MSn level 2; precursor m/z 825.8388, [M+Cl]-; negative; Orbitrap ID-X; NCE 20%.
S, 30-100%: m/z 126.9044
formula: C18H24I3N3O8
class: Benzenoids > Benzene and substituted derivatives > Benzoic acids and derivatives
smiles: CC(=O)N(CC(O)CO)c1c(I)c(C(=O)NCCO)c(I)c(C(=O)NCC(O)CO)c1I
name: ioxilan
